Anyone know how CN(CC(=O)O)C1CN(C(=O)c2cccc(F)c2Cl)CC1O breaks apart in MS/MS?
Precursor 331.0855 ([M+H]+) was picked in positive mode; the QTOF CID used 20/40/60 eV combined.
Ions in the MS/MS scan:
+, below 5%: 108.9845 [C6H2Cl+] / 242.0389 [C11H10ClFNO2+] / 186.0631 [C7H10N2O4+] / 146.0726
++, 5-30%: 224.0281 [C11H8ClFNO+]
+++, above 30% of base peak: 156.9866 [C7H3ClFO+] / 128.9908 [C6H3ClF+] / 285.0807 [C13H15ClFN2O2+] / 331.0859 [C14H17ClFN2O4+]
Collision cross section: 170.8
